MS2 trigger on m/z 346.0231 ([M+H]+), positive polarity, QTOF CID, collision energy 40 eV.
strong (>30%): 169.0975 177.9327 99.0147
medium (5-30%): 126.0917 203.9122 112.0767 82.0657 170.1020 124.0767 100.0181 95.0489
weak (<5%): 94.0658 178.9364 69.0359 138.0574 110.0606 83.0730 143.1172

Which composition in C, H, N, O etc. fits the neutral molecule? C12H16BrN3O2S. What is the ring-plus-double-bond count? 6. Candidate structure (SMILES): CN1CC(CCNC(=O)Nc2cscc2Br)CC1=O. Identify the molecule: 1-(4-bromothiophen-3-yl)-3-[2-(1-methyl-5-oxopyrrolidin-3-yl)ethyl]urea.
